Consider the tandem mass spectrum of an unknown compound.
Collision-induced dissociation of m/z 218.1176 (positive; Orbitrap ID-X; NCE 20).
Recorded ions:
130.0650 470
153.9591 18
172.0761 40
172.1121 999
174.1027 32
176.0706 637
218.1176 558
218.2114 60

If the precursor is [M+H]+, then M = 218.1176 - 1.0073 = 217.1103 Da.
3 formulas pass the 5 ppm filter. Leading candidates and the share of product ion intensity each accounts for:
C13H15NO2 +0.2 ppm, 98%
C6H15N7S -3.0 ppm, 0%
C8H16ClN5 +4.1 ppm, 2%
For C13H15NO2, m/z 172.1121 corresponds to C12H14N+; C8H16ClN5 offers no such fragment.
Scoring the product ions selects C13H15NO2 (mass error +0.2 ppm, RDBE 7).
Consistent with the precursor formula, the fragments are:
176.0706 C10H10NO2+, loss of propene (C3H6)
172.1121 C12H14N+, loss of formic acid (or H2O + CO) (CH2O2)
172.0761 C11H10NO+, loss of C2H6O
130.0650 C9H8N+, loss of C4H8O2; indolylmethyl (quinolinium)
Spectrum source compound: CC(C)n1cc(CC(=O)O)c2ccccc21, C13H15NO2.
